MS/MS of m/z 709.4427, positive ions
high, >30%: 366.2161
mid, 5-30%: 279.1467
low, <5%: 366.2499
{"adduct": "[2M+Na]+", "neutral_mass": "343.2260", "formula": "C20H29N3O2", "name": "2-(1-{[2-(1-cyano-1-methylethyl)phenyl]methyl}-3-hydroxypiperidin-3-yl)-N,N-dimethylacetamide", "smiles": "CN(C)C(=O)CC1(O)CCCN(Cc2ccccc2C(C)(C)C#N)C1", "instrument": "Bruker timsTOF Pro 2", "collision_energy": "20/40/60 eV combined", "ccs": "263.9"}
